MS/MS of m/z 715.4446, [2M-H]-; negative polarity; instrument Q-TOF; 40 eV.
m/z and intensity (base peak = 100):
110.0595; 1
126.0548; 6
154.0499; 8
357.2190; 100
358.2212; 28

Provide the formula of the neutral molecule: C21H30N2O3. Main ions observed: 357.2190 C21H29N2O3-, 154.0499 C7H8NO3-, 126.0548 C6H8NO2-. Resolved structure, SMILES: Cc1ccc(CCC2CCN(C(=O)CN3CCCC3C(=O)O)CC2)cc1.
